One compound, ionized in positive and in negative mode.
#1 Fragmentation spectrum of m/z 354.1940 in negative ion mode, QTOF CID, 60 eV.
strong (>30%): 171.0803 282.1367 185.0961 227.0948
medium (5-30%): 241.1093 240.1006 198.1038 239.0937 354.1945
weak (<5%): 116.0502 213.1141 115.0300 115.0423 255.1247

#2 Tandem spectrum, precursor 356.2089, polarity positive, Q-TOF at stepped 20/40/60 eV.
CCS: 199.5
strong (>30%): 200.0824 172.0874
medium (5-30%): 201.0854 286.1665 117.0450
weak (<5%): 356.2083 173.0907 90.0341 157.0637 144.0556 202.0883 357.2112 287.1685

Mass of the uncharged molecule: 355.2013 from 354.1940 as [M-H]-; 355.2016 from 356.2089 as [M+H]+.
Assigned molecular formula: C19H25N5O2. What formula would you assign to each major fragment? from the [M-H]- precursor, 282.1367 C15H16N5O-, 241.1093 C13H13N4O-, 240.1006 C15H14NO2-, 239.0937 C13H11N4O-, 227.0948 C12H11N4O-. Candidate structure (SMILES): c1(-c2ccc(C(=O)N3CCN(C(=O)C(C)C)CC3)cc2)n[nH]c(CC)n1.
